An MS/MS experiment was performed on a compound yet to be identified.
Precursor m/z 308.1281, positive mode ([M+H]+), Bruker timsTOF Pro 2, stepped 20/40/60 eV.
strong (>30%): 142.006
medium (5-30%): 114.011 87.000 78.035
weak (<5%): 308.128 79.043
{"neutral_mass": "307.1200", "precursor_ion": "C14H19ClN5O+", "formula": "C14H18ClN5O", "rdbe": "8", "groups": "amide, aniline nitrogen, piperazine, pyrazole, aryl chloride", "smiles": "Cn1cc(N2CCN(C(=O)c3cc(Cl)cn3C)CC2)cn1"}
